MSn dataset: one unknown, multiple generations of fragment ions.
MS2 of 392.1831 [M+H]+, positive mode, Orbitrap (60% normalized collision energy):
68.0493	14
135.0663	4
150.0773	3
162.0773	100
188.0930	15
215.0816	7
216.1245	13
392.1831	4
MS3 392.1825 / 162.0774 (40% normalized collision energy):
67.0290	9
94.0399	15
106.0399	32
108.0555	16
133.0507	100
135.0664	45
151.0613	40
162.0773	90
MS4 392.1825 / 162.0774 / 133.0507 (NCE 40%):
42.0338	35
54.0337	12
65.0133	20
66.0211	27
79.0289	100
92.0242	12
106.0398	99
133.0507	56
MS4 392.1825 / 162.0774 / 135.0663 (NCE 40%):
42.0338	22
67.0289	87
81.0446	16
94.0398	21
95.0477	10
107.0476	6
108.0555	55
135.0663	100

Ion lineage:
C20H22N7O2+, minus C13H14N2O2 gives C7H8N5+, minus CH3N gives C6H5N4+
C20H22N7O2+, minus C13H14N2O2 gives C7H8N5+, minus CHN gives C6H7N4+
- What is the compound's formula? C20H21N7O2
- Structure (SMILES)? Cn1cnc2ncnc(N3CCC(N4CC(=O)N(c5ccccc5)C4=O)CC3)c21
